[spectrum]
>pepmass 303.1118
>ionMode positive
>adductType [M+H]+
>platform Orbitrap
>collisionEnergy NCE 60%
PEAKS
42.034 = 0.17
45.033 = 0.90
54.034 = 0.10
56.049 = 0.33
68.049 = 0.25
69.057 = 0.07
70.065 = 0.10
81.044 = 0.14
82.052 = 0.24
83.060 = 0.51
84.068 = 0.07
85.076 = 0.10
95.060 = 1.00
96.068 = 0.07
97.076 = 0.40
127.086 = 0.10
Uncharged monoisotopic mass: 302.1049. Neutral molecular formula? C11H18N4O4S. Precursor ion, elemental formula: C11H19N4O4S+. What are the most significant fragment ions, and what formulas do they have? 97.076 C5H9N2+; 95.060 C5H7N2+; 83.060 C4H7N2+; 82.052 C4H6N2+; 68.049 C4H6N+; 56.049 C3H6N+; 45.033 C2H5O+; 42.034 C2H4N+. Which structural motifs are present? amide; methoxy; sulfonamide; piperazine; imidazole. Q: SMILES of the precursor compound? C(=O)(COC)N1CCN(S(=O)(=O)c2cn(C)cn2)CC1.
